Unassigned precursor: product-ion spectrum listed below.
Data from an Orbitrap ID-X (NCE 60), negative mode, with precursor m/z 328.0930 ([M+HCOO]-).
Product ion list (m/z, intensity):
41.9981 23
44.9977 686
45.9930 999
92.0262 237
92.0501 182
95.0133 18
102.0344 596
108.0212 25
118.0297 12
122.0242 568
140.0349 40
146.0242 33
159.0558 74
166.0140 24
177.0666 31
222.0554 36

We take [M+HCOO]-, so the intact neutral weighs 328.0930 - 44.9982 = 283.0948 Da.
Got 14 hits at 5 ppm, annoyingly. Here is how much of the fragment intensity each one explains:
C10H14ClN7O -0.1 ppm, 99%
C9H14N7O2P +0.5 ppm, 100%
C8H10FN9O2 +2.3 ppm, 100%
C13H15F2N3S -2.4 ppm, 99%
C15H13N3O3 -3.2 ppm, 100%
Result: C15H13N3O3 (-3.2 ppm, RDBE 11). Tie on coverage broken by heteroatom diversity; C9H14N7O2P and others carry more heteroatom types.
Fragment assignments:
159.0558 C9H7N2O-, loss of C7H7NO4
122.0242 C6H4NO2-, loss of C10H10N2O3
102.0344 C7H4N-, loss of C9H10N2O5
92.0501 C6H6N-, loss of C10H8N2O5
45.9930 NO2-, loss of C16H14N2O3
Fragment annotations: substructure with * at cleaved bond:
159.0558 *C1Nc2ccccc2C(=O)N1C
122.0242 *c1ccc([N+](=O)[O-])cc1
92.0501 *Nc1ccccc1*
The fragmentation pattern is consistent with [O-][N+](=O)c1ccc(C2Nc3ccccc3C(=O)N2C)cc1, formula C15H13N3O3.
